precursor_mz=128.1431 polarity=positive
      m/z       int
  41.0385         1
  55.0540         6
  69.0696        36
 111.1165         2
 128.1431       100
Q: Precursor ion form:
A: [M+H]+
Q: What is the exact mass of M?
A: 127.1361
Q: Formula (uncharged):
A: C8H17N
Q: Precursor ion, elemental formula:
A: C8H18N+
Q: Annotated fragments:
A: 69.0696 C5H9+; 55.0540 C4H7+
Q: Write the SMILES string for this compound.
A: CCCC1CCCCN1
Q: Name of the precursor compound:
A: (S)-2-Propylpiperidine
Q: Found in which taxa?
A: Conium maculatum, Aloe viguieri, Conium chaerophylloides and 4 more
Q: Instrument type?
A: Orbitrap ID-X
Q: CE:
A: NCE 20%
